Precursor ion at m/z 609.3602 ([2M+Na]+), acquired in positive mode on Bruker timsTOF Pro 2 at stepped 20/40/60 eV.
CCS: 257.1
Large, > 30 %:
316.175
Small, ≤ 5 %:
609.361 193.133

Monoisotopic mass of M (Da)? 293.1852. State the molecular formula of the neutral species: C14H23N5O2. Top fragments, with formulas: 316.175 C14H23N5NaO2+. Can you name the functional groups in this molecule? amide; tertiary amine; morpholine; pyrrolidine. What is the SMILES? Cc1n[nH]c(CC(=O)N2CC(N3CCOCC3)CC2C)n1.
